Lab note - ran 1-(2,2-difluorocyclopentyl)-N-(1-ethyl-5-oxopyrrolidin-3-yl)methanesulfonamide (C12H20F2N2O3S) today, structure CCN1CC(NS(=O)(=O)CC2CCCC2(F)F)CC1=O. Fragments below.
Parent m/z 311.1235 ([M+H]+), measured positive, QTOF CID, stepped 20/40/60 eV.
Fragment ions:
big peaks:
311.1239 112.0762
mid-size peaks:
291.1176 129.1027 84.0454 99.0609 175.0540 79.0553 77.0398
small peaks:
86.0849 87.0928
Ion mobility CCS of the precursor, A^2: 165.1
